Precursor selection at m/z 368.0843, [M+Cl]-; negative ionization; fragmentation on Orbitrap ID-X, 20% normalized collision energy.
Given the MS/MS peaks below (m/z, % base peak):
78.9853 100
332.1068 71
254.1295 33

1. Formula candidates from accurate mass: C16H19N3O3S (+0.6 ppm), C15H21ClFNO4 (+1.8 ppm), C9H25ClN5O2PS (-1.8 ppm), C14H21FNO5P (+2.3 ppm), C13H17F2N3O5 (+3.8 ppm); 35 CHNOPSFCl formulas within 5 ppm
2. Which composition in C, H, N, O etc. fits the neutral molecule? C16H19N3O3S
3. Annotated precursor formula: C16H19ClN3O3S-
4. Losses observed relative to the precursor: ClH (hydrogen chloride) to 332.1068
5. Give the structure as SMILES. Cc1ccc(N(CC(=O)NCc2ccncc2)S(C)(=O)=O)cc1
